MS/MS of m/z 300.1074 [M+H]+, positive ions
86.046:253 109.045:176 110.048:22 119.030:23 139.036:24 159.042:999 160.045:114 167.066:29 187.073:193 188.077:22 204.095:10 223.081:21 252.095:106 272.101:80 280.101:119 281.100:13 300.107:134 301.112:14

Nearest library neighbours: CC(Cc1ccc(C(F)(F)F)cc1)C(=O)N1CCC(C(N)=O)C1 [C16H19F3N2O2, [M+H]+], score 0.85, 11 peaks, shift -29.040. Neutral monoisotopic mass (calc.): 299.0994. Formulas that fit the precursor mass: C12H12F3N5O (+2.4 ppm), C9H14ClN9O (-2.9 ppm), C7H15F2N7O2S (+8.4 ppm); 34 CHNOPSFCl formulas within 10 ppm. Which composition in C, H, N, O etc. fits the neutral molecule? C12H12F3N5O. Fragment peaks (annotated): 187.073 C10H10F3+, 159.042 C8H6F3+, 86.046 CH4N5+. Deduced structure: CCC(C(=O)Nc1nnn[nH]1)c1cccc(C(F)(F)F)c1. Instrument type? Bruker timsTOF Pro 2. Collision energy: 20/40/60 eV combined. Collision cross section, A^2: 168.1.
